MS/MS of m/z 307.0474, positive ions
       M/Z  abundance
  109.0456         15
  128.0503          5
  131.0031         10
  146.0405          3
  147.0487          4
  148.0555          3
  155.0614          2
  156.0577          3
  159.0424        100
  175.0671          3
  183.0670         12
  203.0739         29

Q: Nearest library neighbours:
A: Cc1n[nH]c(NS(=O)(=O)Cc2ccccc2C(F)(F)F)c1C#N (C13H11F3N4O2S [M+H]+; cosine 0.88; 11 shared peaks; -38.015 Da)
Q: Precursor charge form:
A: [M+H]+
Q: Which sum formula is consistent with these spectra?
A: C10H9F3N4O2S
Q: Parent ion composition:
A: C10H10F3N4O2S+
Q: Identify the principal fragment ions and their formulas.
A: 159.0424 C8H6F3+, 131.0031 C2H3N4OS+
Q: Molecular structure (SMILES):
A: O=S(=O)(Cc1ccccc1C(F)(F)F)Nc1nnc[nH]1
Q: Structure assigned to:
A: N-(4H-1,2,4-triazol-3-yl)-1-[2-(trifluoromethyl)phenyl]methanesulfonamide
Q: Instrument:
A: Bruker timsTOF Pro 2
Q: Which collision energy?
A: 40 eV
Q: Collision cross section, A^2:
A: 155.4
